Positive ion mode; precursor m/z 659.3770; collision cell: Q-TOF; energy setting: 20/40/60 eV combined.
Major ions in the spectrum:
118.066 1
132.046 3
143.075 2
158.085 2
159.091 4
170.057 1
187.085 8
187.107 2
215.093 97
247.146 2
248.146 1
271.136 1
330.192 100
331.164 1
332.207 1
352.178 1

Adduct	[2M+H]+
Formula	C17H23N5O2
Groups	amide; aniline nitrogen; benzene ring; morpholine
Smiles	n1(C)nncc1CNc1ccc(C(=O)N2CC(C)OC(C)C2)cc1
Name	4-(2,6-dimethylmorpholine-4-carbonyl)-N-[(1-methyl-1H-1,2,3-triazol-5-yl)methyl]aniline
